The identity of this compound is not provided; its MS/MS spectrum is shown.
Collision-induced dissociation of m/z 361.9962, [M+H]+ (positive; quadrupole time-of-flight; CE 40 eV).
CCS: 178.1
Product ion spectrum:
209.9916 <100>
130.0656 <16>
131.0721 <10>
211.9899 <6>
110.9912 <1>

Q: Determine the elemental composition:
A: C15H12BrN3OS
Q: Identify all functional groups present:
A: aniline nitrogen; benzene ring; thiophene; aryl bromide
Q: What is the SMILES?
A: Brc1ccc2c(c1)N(Cc1nnc(-c3cccs3)o1)CC2
